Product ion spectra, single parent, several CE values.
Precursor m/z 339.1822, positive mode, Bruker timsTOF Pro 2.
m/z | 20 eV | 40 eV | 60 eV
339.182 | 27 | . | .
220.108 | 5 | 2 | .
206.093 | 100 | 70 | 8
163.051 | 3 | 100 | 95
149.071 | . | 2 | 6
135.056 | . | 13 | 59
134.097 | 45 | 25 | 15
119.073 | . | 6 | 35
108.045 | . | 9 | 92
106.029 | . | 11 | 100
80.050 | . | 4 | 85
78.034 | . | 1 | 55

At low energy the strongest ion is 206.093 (C10H12N3O2+), but at high energy 106.029 (C6H4NO+) outgrows it.
Name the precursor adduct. [M+H]+
For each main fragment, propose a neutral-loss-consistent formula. 206.093 C10H12N3O2+; 163.051 C8H7N2O2+; 135.056 C7H7N2O+; 134.097 C9H12N+; 119.073 C8H9N+; 108.045 C6H6NO+; 106.029 C6H4NO+; 80.050 C5H6N+
Give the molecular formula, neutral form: C19H22N4O2
Putative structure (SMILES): CNC(=O)c1ccc(C(=O)N2CCN(C)CC2c2ccccc2)cn1
What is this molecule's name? N-methyl-5-(4-methyl-2-phenylpiperazine-1-carbonyl)pyridine-2-carboxamide
